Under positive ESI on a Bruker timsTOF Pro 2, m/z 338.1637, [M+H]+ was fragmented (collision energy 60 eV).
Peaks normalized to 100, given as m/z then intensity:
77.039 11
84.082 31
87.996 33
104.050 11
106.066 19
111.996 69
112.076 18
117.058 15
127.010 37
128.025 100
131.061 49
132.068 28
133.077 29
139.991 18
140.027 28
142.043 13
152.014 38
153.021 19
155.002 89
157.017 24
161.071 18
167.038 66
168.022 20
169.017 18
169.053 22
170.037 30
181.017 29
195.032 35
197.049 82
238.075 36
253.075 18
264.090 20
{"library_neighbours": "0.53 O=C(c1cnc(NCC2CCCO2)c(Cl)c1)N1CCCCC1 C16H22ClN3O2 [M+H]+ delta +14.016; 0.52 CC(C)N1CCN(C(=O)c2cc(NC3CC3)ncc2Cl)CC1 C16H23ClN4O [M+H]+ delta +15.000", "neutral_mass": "337.1557", "formula": "C17H24ClN3O2", "fragments": "197.049 C9H10ClN2O+; 155.002 C6H4ClN2O+; 111.996 C5H3ClN+", "diagnostic_ions": "84.082 = tetrahydropyridinium (piperidine type)", "smiles": "CC1CN(c2ncc(C(=O)N3CCCCC3)cc2Cl)CC(C)O1"}
